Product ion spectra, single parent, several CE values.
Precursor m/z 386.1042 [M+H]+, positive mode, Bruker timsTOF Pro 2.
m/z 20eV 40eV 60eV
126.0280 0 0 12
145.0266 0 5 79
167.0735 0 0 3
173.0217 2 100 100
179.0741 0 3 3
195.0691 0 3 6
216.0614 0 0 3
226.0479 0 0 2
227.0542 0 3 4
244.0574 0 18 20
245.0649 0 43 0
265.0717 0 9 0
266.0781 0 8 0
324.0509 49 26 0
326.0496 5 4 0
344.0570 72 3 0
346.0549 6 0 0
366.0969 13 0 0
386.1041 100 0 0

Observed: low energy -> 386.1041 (C18H19F3NO3S+) base peak; high energy -> 173.0217 (C8H4F3O+) base peak.
1. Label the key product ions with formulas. 366.0969 C18H18F2NO3S+, 344.0570 C15H13F3NO3S+, 324.0509 C15H12F2NO3S+, 244.0574 C14H8F2NO+, 173.0217 C8H4F3O+, 145.0266 C7H4F3+, 126.0280 C7H4F2+
2. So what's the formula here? C18H18F3NO3S
3. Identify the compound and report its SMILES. CC(C)N(C(=O)c1cccc(C(F)(F)F)c1)c1ccc(S(C)(=O)=O)cc1
